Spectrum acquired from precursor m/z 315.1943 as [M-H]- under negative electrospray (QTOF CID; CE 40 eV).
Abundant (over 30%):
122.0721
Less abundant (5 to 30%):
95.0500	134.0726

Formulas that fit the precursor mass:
C18H27F3O (+0.6 ppm), C16H24N6O (+1.3 ppm), C20H28O3 (-7.2 ppm); 17 CHNOPSFCl formulas within 10 ppm
Provide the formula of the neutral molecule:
C16H24N6O
Give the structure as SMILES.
CCCCn1cc(C(=O)N2CCCC2c2n[nH]c(C)n2)c(C)n1
